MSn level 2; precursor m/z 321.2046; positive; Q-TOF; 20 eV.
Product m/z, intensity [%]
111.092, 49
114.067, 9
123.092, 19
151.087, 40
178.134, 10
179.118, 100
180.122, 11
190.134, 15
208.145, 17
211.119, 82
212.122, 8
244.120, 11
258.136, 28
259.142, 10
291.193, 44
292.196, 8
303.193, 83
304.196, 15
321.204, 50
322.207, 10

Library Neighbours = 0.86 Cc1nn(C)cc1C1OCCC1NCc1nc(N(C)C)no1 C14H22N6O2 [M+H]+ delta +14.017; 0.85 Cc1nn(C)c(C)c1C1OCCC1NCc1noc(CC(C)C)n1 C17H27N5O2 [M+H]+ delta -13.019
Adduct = [M+H]+
Formula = C15H24N6O2
Neutral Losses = H2O (water) to 303.193, CH2O (formaldehyde) to 291.193
Smiles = Cc1nn(C)c(C)c1C1OCCC1NCc1nc(N(C)C)no1
Name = N,N-dimethyl-5-({[(2R,3S)-2-(1,3,5-trimethyl-1H-pyrazol-4-yl)oxolan-3-yl]amino}methyl)-1,2,4-oxadiazol-3-amine
